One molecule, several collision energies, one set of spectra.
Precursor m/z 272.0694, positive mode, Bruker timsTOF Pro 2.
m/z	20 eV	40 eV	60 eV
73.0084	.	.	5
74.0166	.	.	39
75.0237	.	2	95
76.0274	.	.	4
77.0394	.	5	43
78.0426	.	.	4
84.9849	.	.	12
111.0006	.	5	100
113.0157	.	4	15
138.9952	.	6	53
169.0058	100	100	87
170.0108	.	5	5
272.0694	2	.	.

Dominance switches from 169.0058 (C8H6ClO2+) to 111.0006 (C6H4Cl+) across the collision energy range.
adduct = [M+H]+
fragments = 169.0058 C8H6ClO2+; 138.9952 C7H4ClO+; 113.0157 C6H6Cl+; 111.0006 C6H4Cl+; 77.0394 C6H5+; 75.0237 C6H3+; 74.0166 C6H2+
formula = C12H14ClNO4
smiles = CN(CCC(=O)O)Cc1cc(Cl)c2c(c1)OCO2
